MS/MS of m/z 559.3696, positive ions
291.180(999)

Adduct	[2M+Na]+
Neutral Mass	268.1899
Formula	C13H24N4O2
Instrument	Bruker timsTOF Pro 2
Collision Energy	60 eV
Ccs	221.2
